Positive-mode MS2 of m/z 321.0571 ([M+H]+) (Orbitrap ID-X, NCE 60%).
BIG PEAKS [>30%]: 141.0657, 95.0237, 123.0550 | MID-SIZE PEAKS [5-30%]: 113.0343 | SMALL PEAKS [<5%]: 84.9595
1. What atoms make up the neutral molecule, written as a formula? C14H13ClN4OS
2. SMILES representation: CCn1ccc(C(=O)Nc2nc3c(C)cc(Cl)cc3s2)n1
